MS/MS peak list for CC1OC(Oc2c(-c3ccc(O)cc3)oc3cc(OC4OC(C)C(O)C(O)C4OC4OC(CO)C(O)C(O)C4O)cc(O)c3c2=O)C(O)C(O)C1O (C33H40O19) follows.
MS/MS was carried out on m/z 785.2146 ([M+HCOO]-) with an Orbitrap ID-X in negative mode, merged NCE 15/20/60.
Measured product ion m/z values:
over 30%:
283.0248	285.0405
5 to 30%:
255.0296	284.0324
up to 5%:
151.0033	227.0341	593.1527	739.2108
